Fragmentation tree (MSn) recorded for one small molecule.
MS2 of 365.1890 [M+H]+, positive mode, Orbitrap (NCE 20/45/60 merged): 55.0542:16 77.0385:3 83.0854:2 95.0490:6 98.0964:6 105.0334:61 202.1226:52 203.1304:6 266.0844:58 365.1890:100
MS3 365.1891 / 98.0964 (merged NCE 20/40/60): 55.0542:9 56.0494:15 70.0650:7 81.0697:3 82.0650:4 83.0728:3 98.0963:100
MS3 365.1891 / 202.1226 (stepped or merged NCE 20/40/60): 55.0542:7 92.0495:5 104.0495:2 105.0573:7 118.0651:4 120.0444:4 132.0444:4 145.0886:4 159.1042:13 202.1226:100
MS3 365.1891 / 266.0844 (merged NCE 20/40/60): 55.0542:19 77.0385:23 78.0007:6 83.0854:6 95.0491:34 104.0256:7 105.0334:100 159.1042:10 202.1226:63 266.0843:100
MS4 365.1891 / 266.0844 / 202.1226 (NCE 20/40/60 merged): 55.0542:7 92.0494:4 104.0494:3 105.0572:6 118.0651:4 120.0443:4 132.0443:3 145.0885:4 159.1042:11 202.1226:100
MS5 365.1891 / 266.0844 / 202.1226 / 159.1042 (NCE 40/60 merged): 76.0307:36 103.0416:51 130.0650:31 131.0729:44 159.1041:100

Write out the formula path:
C19H29N2O3S+, minus C13H17NO3S gives C6H12N+
C19H29N2O3S+, minus C6H13NO2S gives C13H16NO+
C19H29N2O3S+, minus C6H13N gives C13H16NO3S+, minus O2S gives C13H16NO+, minus C2H3O gives C11H13N+
FORMULA	C19H28N2O3S
SMILES	c1(S(=O)(=O)N2CCCCC2C)ccc(C(=O)N2CCCCC2C)cc1
